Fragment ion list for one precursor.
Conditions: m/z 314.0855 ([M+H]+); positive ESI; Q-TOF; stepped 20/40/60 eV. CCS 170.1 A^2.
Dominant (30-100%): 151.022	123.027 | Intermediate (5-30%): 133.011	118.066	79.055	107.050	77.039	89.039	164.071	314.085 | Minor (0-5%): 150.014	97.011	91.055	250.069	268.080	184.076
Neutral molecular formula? C17H15NO3S. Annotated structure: O=C(O)C1CN(C(=O)C2CC2c2ccsc2)c2ccccc21.
